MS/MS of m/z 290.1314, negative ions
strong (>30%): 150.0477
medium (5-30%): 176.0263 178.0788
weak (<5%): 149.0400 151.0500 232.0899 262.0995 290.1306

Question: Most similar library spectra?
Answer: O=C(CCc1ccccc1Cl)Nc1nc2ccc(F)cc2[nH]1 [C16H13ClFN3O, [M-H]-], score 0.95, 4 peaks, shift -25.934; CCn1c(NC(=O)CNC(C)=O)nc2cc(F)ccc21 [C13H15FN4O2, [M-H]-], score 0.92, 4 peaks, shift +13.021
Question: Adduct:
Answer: [M-H]-
Question: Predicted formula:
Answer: C15H18FN3O2
Question: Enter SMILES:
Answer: CCn1c(NC(=O)C2CCOC2C)nc2cc(F)ccc21
Question: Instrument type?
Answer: Bruker timsTOF Pro 2
Question: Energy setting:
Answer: 40 eV
Question: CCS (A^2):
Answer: 168.8
